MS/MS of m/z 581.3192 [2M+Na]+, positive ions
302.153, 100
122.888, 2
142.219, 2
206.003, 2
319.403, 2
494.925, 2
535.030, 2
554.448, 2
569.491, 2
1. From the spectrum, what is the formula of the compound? C13H23F2NO3
2. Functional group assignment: amide; alcohol
3. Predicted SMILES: CC(C)(O)C(F)(F)C(=O)NCC1(O)CCCCCC1
4. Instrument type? Bruker timsTOF Pro 2
5. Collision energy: 60 eV
6. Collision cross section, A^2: 236.5
